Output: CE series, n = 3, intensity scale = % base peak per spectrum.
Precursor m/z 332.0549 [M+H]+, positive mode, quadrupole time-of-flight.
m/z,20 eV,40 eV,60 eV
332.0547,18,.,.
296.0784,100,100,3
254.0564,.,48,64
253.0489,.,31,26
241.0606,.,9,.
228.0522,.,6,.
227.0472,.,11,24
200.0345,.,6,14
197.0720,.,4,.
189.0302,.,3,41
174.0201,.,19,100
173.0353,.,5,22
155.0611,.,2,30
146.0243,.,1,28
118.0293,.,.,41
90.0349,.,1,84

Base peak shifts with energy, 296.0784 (C14H10N5O3+) first, then 174.0201 (C9H4NO3+) at the top of the ramp.
Fragments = 296.0784 C14H10N5O3+, 200.0345 C11H6NO3+, 189.0302 C9H5N2O3+, 174.0201 C9H4NO3+, 173.0353 C9H5N2O2+
Formula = C14H10ClN5O3
Smiles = Cn1nncc1C=C(Cl)c1nc2cc(C(=O)O)ccc2c(=O)[nH]1
